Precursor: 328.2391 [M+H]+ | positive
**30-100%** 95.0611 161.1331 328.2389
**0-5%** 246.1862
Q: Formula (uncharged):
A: C20H29N3O
Q: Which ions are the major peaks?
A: 246.1862 C16H24NO+; 161.1331 C12H17+; 95.0611 C5H7N2+
Q: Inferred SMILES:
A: c1c(CN(CC)C(=O)C(C)c2cccc(CC(C)C)c2)cnn1C
Q: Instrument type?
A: Bruker timsTOF Pro 2
Q: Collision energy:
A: 20 eV
Q: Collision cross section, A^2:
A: 185.3
